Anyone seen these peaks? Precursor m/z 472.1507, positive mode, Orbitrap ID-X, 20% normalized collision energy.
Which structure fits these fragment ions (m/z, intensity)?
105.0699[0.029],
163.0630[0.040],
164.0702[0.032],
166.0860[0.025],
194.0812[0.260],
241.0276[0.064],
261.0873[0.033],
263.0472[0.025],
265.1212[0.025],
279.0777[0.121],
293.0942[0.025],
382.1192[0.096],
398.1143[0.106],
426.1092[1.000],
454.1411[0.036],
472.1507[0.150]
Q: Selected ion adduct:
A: [M+H]+
Q: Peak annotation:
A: 426.1092 C21H17FN3O6+; 279.0777 C13H12FN2O4+; 194.0812 C10H12NO3+
Q: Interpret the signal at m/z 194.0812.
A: C10H12NO3+
Q: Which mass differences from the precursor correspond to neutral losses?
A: C2H6O (ethanol) to 426.1092
Q: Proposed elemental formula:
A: C23H22FN3O7
Q: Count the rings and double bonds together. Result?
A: 14
Q: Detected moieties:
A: ester, amide, methoxy, benzene ring, aryl fluoride
Q: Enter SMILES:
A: CCOC(=O)c1nn(-c2ccc(F)cc2)c(=O)cc1OCC(=O)Nc1ccc(OC)cc1OC
